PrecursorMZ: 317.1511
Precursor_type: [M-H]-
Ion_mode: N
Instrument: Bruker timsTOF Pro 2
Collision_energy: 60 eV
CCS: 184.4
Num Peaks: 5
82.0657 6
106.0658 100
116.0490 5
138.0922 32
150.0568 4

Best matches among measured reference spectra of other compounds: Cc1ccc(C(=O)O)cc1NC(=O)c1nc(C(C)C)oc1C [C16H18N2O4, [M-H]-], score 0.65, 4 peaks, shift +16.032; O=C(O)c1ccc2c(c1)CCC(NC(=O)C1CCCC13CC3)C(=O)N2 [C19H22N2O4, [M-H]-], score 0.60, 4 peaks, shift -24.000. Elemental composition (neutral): C17H22N2O4. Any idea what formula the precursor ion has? C17H21N2O4-. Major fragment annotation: 138.0922 C8H12NO-; 106.0658 C7H8N-; 82.0657 C5H8N-. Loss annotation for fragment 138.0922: C9H9NO3. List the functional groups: carboxylic acid; amide; benzene ring. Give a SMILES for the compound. Cc1ccc(C(=O)O)cc1NC(=O)CCC(=O)NC1CCCC1.
